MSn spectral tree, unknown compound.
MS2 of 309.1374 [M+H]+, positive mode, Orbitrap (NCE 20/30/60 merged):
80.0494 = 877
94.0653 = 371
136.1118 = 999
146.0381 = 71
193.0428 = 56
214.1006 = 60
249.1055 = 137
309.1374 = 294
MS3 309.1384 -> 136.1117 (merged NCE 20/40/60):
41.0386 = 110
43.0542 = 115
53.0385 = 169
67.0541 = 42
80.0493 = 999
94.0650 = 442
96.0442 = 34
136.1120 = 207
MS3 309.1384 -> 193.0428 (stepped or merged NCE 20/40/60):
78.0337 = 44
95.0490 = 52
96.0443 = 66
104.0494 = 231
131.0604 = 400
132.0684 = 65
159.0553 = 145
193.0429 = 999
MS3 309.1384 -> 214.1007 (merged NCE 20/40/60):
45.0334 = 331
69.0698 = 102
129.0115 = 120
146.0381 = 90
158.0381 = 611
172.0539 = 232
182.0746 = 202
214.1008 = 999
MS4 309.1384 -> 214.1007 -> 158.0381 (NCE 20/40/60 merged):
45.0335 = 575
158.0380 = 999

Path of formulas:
C14H21N4O2S+ -(C5H7N3O2S)-> C9H14N+
C14H21N4O2S+ -(C5H12N2O)-> C9H9N2OS+
C14H21N4O2S+ -(C5H5NO)-> C9H16N3OS+ -(C4H8)-> C5H8N3OS+
formula: C14H20N4O2S
smiles: COCc1nnc(NC(=O)C(CC(C)C)n2cccc2)s1
